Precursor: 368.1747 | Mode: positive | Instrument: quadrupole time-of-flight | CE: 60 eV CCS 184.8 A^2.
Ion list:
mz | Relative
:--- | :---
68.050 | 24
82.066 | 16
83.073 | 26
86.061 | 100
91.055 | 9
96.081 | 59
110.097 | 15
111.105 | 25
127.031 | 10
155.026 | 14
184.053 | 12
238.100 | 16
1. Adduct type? [M+H]+
2. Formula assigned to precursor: C18H27ClN3O3+
3. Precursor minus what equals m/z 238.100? C5H10N2O2
4. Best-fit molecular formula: C18H26ClN3O3
5. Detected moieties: amide, alcohol, secondary amine, tertiary amine, benzene ring, piperidine, pyrrolidine
6. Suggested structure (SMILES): O=C(NC1CCN(CCOc2ccc(Cl)cc2)CC1)C1CC(O)CN1
7. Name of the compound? N-{1-[2-(4-chlorophenoxy)ethyl]piperidin-4-yl}-4-hydroxypyrrolidine-2-carboxamide
